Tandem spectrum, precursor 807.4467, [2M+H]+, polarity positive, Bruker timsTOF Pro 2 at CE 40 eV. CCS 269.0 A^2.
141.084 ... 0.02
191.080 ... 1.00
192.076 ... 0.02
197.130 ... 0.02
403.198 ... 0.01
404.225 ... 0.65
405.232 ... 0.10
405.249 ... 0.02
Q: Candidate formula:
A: C18H28F3N5O2
Q: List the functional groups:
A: amide, urea, piperidine, pyrazole, trifluoromethyl
Q: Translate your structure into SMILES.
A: Cc1nn(C)c(C)c1C(NC(=O)NC1CCN(C(=O)C(C)C)CC1)C(F)(F)F
